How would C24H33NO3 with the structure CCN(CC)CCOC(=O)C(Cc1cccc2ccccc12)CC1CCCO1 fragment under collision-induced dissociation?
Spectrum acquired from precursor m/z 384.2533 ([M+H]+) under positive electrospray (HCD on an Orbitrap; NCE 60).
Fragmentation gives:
44.0493 (20, C2H6N+), 67.0539 (12, C5H7+), 71.0488 (10, C4H7O+), 72.0805 (41, C4H10N+), 85.0645 (14, C5H9O+), 97.0645 (7, C6H9O+), 100.1118 (100, C6H14N+), 141.0696 (54, C11H9+), 153.0697 (12, C12H9+), 165.0697 (15, C13H9+), 167.0854 (8, C13H11+), 179.0854 (21, C14H11+), 181.0647 (17, C13H9O+), 193.0647 (6, C14H9O+), 195.0804 (5, C14H11O+), 216.0934 (5, C17H12+)
